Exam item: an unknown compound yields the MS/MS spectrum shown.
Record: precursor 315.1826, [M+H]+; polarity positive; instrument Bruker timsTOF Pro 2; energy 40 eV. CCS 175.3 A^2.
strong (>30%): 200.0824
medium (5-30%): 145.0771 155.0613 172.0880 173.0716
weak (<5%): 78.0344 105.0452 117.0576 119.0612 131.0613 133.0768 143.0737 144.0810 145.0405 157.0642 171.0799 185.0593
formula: C17H22N4O2
groups: amide; pyridine; morpholine; pyrazole
smiles: CCc1c(C(=O)N2CC(C)OC(C)C2)cnn1-c1ccccn1
